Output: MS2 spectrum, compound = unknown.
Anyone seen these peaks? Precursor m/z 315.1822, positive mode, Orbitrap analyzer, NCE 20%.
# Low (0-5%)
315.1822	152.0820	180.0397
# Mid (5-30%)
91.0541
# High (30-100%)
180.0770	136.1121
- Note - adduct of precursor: [M+H]+
- How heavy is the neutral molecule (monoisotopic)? 314.1743
- What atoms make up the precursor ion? C17H23N4O2+
- Characteristic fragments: 91.0541 = benzyl/tropylium
- Candidate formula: C17H22N4O2
- Identify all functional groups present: amide; benzene ring; pyrimidine
- SMILES: CCc1cc(=O)n(CC(=O)N(CC)Cc2ccccc2)c(N)n1
